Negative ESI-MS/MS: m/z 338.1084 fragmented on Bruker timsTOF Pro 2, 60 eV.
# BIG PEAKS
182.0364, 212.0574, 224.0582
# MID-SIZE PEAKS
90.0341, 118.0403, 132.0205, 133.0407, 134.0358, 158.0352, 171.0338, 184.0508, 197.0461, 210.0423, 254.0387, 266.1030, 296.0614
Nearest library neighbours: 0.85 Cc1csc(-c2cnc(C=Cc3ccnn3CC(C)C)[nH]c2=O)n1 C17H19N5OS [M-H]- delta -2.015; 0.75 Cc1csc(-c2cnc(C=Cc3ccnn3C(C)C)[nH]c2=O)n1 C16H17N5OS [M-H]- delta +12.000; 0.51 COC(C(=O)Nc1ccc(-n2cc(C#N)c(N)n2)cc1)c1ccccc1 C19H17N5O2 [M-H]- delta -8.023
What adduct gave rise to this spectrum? [M-H]-
Determine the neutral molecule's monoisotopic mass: 339.1154
Formula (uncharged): C17H17N5OS
Functional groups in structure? pyrazole; thiazole; pyrimidine
What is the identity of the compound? 2-{2-[1-(cyclopropylmethyl)-1H-pyrazol-5-yl]ethenyl}-5-(4-methyl-1,3-thiazol-2-yl)-3,4-dihydropyrimidin-4-one
SMILES: Cc1csc(-c2cnc(C=Cc3ccnn3CC3CC3)[nH]c2=O)n1
